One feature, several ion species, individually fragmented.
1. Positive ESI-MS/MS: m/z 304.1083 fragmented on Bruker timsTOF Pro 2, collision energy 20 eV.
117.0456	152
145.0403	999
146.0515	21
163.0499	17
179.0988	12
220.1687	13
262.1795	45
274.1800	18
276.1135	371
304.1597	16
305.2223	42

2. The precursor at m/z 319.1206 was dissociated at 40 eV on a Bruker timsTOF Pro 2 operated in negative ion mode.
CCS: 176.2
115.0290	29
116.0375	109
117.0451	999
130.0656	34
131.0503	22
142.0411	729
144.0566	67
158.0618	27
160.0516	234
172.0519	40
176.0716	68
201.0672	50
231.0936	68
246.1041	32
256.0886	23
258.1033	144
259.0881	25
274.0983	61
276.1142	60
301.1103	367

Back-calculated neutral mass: 320.1276 from 304.1083 as [M+H-NH3]+, 320.1279 from 319.1206 as [M-H]-.
1. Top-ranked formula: C18H16N4O2
2. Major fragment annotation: from the [M-H]- precursor, 301.1103 C18H13N4O-, 258.1033 C17H12N3-, 160.0516 C8H6N3O-, 142.0411 C8H4N3-, 117.0451 C7H5N2-
3. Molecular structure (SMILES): NC(=O)C1Cc2ccccc2CN1C(=O)c1ccc2cc[nH]c2n1
4. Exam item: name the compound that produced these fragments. (3S)-2-{1H-pyrrolo[2,3-b]pyridine-6-carbonyl}-1,2,3,4-tetrahydroisoquinoline-3-carboxamide
